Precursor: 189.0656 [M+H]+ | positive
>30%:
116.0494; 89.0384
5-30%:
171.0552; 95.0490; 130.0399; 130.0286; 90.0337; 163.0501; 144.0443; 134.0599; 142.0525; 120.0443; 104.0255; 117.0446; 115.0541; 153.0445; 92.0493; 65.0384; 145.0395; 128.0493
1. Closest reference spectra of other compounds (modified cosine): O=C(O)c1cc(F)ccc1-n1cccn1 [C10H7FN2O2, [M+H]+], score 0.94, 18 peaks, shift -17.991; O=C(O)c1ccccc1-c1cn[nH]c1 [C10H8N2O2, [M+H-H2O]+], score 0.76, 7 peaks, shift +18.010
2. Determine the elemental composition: C10H8N2O2
3. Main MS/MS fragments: 171.0552 C10H7N2O+, 95.0490 C6H7O+, 89.0384 C7H5+
4. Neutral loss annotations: H2O (water) to 171.0552
5. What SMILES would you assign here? O=C(O)c1ccccc1-n1cccn1
6. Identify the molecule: 2-(1H-pyrazol-1-yl)benzoic acid
7. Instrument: Orbitrap ID-X
8. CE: 60% (normalized)
